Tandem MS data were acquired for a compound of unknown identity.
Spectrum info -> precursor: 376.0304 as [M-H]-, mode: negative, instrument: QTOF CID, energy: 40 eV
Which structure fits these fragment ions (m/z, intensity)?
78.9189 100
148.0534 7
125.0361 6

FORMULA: C16H16BrN3O3
SMILES: Cn1nc(C(=O)O)cc1C(=O)NC1(c2ccccc2Br)CCC1
